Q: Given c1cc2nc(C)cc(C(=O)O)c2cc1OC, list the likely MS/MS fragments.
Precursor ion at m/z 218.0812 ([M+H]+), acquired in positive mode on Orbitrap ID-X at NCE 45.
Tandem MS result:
strong (>30%): 175.0629 [C10H9NO2+] 218.0813 [C12H12NO3+]
medium (5-30%): 131.0730 [C9H9N+] 172.0759 [C11H10NO+] 203.0579 [C11H9NO3+]
weak (<5%): 159.0680 [C10H9NO+] 174.0916 [C11H12NO+] 190.0864 [C11H12NO2+]
